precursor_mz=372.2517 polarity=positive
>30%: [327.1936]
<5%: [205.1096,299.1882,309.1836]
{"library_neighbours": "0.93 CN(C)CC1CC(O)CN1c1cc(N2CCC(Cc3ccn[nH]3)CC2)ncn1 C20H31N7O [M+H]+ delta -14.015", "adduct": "[M+H]+", "neutral_mass": "371.2434", "formula": "C19H29N7O", "fragments": "327.1936 C17H23N6O+, 309.1836 C17H21N6+", "smiles": "CN(C)CC1CC(O)CN1c1cc(N2CCC(c3cn[nH]c3)CC2)ncn1", "instrument": "Bruker timsTOF Pro 2", "collision_energy": "40 eV", "ccs": "200.8"}
